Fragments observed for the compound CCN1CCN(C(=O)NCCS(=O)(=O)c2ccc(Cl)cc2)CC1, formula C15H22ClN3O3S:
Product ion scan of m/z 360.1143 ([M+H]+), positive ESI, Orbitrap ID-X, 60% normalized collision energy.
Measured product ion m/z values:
44.0493/5 = C2H6N+;
72.0804/25 = C4H10N+;
87.0913/7 = C4H11N2+;
113.1070/9 = C6H13N2+;
115.1226/100 = C6H15N2+;
141.1020/2 = C7H13N2O+
